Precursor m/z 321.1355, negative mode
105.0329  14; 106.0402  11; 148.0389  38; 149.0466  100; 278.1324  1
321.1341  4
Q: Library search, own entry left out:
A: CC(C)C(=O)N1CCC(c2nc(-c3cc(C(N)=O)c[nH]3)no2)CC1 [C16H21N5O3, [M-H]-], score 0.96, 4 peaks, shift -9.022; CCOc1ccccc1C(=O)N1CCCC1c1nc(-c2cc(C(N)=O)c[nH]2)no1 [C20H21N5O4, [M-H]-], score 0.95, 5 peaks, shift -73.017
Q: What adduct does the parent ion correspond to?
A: [M-H]-
Q: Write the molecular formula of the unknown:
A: C18H18N4O2
Q: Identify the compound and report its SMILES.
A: NC(=O)c1c[nH]c(-c2noc(C3CCc4ccccc4CC3)n2)c1
Q: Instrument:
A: Bruker timsTOF Pro 2
Q: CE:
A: 20/40/60 eV combined
Q: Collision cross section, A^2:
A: 270.0
